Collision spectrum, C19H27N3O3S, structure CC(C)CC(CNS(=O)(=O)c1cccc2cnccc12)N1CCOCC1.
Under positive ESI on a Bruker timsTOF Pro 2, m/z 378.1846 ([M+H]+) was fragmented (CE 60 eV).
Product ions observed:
    77.039 [21] = C6H5+
    88.076 [46] = C4H10NO+
    100.076 [113] = C5H10NO+
    101.039 [131]
    114.092 [31] = C6H12NO+
    116.050 [40]
    128.050 [1000] = C9H6N+
    144.045 [44]
    146.060 [31]
    156.056 [59]
    156.139 [75] = C9H18NO+
    209.039 [47]
